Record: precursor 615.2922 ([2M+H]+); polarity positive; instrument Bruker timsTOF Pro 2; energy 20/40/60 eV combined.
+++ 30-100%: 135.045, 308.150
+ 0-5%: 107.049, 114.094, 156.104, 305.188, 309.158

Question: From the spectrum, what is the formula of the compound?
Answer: C16H21NO5
Question: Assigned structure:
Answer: COc1ccc(C(=O)N(CCC(=O)O)C2CCOCC2)cc1
Question: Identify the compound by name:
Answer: 3-[1-(4-methoxyphenyl)-N-(oxan-4-yl)formamido]propanoic acid
